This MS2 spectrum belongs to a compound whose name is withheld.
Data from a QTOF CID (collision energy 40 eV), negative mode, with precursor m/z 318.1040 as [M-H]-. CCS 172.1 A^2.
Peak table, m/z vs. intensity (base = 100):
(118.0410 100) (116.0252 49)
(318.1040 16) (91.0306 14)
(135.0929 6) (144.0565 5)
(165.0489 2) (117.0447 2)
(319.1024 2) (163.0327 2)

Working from [M-H]-: M = 318.1040 + 1.0073 = 319.1113 Da.
Candidate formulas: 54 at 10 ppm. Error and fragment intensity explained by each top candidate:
C9H12F3N9O -1.3 ppm, 99%
C19H14FN3O -2.6 ppm, 99%
C14H17N5O2S +3.1 ppm, 99%
C11H16ClF2N7 -3.5 ppm, 99%
C9H18ClN9S +5.8 ppm, 99%
Fragment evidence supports C14H17N5O2S and C9H12F3N9O equally; accepted formula C14H17N5O2S at +3.1 ppm with RDBE 9.
Key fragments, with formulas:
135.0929 C8H11N2-, loss of C6H5N3O2S
118.0410 C6H4N3-, loss of C8H12N2O2S
116.0252 C6H2N3-, loss of C8H14N2O2S
91.0306 C5H3N2-, loss of C9H13N3O2S
Which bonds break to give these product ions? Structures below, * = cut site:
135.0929 *c1c(CC)nn(C)c1CC
118.0410 *Nc1cc(C#N)ccn1
116.0252 *Nc1cc(C#N)ccn1
91.0306 *Nc1cc(*)ccn1
Compound: CCc1nn(C)c(CC)c1S(=O)(=O)Nc1cc(C#N)ccn1; Formula: C14H17N5O2S
